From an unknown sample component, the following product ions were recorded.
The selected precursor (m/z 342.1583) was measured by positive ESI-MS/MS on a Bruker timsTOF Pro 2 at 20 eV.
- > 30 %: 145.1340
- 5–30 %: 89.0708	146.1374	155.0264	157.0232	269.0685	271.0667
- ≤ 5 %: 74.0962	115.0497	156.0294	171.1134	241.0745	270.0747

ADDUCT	[M+H]+
NEUTRAL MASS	341.1506
PRECURSOR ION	C16H25ClN3O3+
FRAGMENTS	155.0264 C8H8ClO+, 145.1340 C7H17N2O+, 89.0708 C3H9N2O+
FORMULA	C16H24ClN3O3
RDBE	6
GROUPS	amide; methoxy; urea; benzene ring; aryl chloride
SMILES	COc1cc(Cl)ccc1CNC(=O)NC(C)C(=O)NC(C)(C)C
